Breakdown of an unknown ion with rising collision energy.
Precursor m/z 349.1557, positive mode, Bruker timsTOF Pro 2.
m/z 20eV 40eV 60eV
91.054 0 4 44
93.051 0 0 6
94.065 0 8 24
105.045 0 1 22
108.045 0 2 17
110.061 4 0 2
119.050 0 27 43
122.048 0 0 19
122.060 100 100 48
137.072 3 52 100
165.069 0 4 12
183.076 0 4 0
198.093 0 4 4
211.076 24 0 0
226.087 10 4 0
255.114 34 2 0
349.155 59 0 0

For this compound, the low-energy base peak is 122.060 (C7H8NO+) and the high-energy base peak is 137.072 (C7H9N2O+).
Question: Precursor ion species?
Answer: [M+H]+
Question: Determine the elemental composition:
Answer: C21H20N2O3
Question: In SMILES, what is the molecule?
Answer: COc1ccc(CNC(=O)c2ccccc2COc2ccccc2)cn1
